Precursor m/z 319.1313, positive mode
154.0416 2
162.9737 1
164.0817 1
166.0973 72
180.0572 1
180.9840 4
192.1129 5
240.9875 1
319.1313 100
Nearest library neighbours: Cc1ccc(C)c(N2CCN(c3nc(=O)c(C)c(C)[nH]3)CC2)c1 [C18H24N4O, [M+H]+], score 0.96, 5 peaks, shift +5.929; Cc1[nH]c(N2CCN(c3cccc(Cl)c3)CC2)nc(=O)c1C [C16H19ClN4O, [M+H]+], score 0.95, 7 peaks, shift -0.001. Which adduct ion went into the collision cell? [M+H]+. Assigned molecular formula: C16H19ClN4O. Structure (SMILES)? CCc1cc(=O)nc(N2CCN(c3ccccc3Cl)CC2)[nH]1. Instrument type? Orbitrap ID-X. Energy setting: NCE 20%.
